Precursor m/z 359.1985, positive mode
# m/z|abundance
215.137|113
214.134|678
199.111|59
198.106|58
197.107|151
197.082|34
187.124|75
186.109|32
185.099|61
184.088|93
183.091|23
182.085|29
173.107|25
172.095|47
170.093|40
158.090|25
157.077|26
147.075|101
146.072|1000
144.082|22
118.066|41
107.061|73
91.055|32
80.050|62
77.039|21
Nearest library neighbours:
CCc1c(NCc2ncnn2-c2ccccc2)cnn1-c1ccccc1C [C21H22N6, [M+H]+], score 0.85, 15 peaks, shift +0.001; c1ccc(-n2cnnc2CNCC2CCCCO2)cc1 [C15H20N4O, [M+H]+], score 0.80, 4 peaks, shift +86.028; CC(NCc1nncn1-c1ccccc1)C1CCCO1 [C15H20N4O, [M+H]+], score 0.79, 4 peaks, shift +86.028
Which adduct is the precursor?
[M+H]+
Which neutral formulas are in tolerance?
C21H22N6 (+1.8 ppm), C13H26N8O2S (+3.6 ppm), C12H28ClFN6O3 (+4.7 ppm), C20H29F3S (-8.3 ppm); 53 CHNOPSFCl formulas within 10 ppm
Elemental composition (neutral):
C21H22N6
Which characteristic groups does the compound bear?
benzene ring; pyrazole
SMILES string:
CCc1c(NCc2nncn2-c2ccccc2)cnn1-c1ccccc1C
Instrument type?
Bruker timsTOF Pro 2
Which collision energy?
40 eV
CCS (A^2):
190.3
